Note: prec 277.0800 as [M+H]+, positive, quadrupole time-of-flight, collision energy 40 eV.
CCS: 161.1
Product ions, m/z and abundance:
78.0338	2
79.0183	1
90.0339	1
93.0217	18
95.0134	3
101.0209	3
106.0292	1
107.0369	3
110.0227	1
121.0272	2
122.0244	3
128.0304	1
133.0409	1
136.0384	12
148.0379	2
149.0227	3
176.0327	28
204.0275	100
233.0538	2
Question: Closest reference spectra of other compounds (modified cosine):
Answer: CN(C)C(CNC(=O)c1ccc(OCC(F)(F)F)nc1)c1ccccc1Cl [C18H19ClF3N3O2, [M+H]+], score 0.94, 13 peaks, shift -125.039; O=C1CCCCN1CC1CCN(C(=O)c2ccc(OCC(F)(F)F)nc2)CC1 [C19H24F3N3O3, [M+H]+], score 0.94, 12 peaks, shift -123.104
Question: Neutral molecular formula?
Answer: C11H11F3N2O3
Question: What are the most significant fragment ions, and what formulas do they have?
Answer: 204.0275 C8H5F3NO2+, 176.0327 C7H5F3NO+, 136.0384 C7H6NO2+
Question: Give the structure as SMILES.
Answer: O=C(c1ccc(OCC(F)(F)F)nc1)N1CC(O)C1
Question: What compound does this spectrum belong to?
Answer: 1-[6-(2,2,2-trifluoroethoxy)pyridine-3-carbonyl]azetidin-3-ol
